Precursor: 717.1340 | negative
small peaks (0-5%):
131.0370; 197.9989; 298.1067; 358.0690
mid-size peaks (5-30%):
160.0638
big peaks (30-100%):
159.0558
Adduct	[2M-H]-
Formula	C17H11F2N3O4
Precursor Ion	C34H21F4N6O8-
Name	N-(2,2-difluoro-1,3-dioxaindan-5-yl)-2-(4-oxo-3,4-dihydrophthalazin-1-yl)acetamide
Smiles	c1cc(NC(=O)Cc2n[nH]c(=O)c3ccccc23)cc2c1OC(F)(F)O2
Instrument	Bruker timsTOF Pro 2
Collision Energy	60 eV
Ccs	253.6
